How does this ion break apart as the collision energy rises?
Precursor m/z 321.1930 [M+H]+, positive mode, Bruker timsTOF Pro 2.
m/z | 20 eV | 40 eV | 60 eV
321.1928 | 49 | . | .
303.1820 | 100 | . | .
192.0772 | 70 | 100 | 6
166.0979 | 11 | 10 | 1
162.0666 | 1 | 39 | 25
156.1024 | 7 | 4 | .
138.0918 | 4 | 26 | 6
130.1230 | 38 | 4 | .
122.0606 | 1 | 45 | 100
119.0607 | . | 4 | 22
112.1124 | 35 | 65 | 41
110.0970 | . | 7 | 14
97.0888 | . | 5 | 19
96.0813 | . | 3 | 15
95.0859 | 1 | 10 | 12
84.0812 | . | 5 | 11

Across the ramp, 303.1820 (C16H23N4O2+) is the base peak at the low end and 122.0606 (C7H8NO+) at the high end.
Which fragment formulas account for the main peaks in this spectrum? 303.1820 C16H23N4O2+, 192.0772 C9H10N3O2+, 166.0979 C8H12N3O+, 162.0666 C8H8N3O+, 138.0918 C8H12NO+, 130.1230 C7H16NO+, 122.0606 C7H8NO+, 119.0607 C7H7N2+
Write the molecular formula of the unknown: C16H24N4O3
Suggested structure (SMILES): C1COCc2cnc(CNC(=O)N3CCCC3C(C)(C)O)nc21
Compound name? 2-(2-hydroxypropan-2-yl)-N-({5H,7H,8H-pyrano[4,3-d]pyrimidin-2-yl}methyl)pyrrolidine-1-carboxamide
